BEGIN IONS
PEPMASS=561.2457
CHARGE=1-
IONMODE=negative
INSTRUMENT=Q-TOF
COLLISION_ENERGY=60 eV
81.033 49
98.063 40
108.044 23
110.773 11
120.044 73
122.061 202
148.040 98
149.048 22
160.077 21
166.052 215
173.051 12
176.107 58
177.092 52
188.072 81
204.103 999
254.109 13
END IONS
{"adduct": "[2M-H]-", "formula": "C14H19NO5", "fragments": "204.103 C12H14NO2-, 188.072 C11H10NO2-, 166.052 C8H8NO3-, 148.040 C8H6NO2-, 122.061 C7H8NO-", "smiles": "COC(C)(C)CC(=O)N1CCc2occc2C1C(=O)O"}
